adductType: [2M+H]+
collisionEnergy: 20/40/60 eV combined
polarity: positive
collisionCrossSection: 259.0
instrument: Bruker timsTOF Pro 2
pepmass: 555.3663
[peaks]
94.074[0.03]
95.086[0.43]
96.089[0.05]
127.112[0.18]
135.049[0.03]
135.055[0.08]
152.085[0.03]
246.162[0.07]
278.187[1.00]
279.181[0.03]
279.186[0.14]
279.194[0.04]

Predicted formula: C15H23N3O2. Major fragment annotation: 278.187 C15H24N3O2+; 127.112 C8H15O+; 95.086 C7H11+. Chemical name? N-(3-methoxy-2,2,3-trimethylcyclobutyl)-1H,4H,5H,6H-cyclopenta[c]pyrazole-3-carboxamide. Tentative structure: c12c(C(=O)NC3CC(C)(OC)C3(C)C)n[nH]c1CCC2.
